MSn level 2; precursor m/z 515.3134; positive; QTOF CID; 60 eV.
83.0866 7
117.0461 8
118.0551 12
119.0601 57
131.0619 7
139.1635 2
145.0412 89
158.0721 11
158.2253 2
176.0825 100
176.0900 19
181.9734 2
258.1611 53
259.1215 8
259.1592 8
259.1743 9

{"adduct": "[2M+H]+", "formula": "C15H19N3O", "fragments": "176.0825 C9H10N3O+, 145.0412 C8H5N2O+, 119.0601 C7H7N2+", "smiles": "CN(C(=O)c1ccc2[nH]cnc2c1)C(C)C1(C)CC1"}
